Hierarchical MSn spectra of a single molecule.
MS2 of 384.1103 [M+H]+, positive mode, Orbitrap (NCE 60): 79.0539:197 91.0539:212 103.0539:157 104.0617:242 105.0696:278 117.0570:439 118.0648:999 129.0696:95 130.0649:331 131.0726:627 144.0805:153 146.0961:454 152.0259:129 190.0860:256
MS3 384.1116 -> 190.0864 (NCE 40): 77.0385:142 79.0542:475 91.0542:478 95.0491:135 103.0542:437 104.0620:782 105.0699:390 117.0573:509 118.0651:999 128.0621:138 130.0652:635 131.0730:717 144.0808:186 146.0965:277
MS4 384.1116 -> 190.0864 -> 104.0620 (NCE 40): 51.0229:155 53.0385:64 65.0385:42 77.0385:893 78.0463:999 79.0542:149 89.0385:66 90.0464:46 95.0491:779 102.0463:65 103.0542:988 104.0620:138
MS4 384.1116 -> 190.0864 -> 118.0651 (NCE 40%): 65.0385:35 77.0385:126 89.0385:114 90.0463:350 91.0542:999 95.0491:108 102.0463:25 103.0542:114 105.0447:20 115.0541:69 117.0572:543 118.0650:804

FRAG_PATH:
C20H19ClN3O3+ -(C9H7ClN2O)-> C11H12NO2+ -(C3H4NO2)-> C8H8+
C20H19ClN3O3+ -(C9H7ClN2O)-> C11H12NO2+ -(C3H4O2)-> C8H8N+
1. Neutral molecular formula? C20H18ClN3O3
2. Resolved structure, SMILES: CC(NC(=O)c1cc2cc(Cl)ccc2[nH]1)c1cccc(N2CCOC2=O)c1
